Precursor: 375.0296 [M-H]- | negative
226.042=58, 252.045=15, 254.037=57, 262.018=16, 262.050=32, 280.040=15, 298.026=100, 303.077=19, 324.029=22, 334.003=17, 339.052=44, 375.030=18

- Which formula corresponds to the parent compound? C18H14Cl2N2O3
- What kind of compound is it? Benzene and substituted derivatives / Benzoic acids and derivatives
- Record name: FB23
- Structure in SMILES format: c1(-c2cc(Cl)c(Nc3ccccc3C(=O)O)c(Cl)c2)c(C)noc1C
- Instrument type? Orbitrap ID-X
- Energy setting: 30% (normalized)
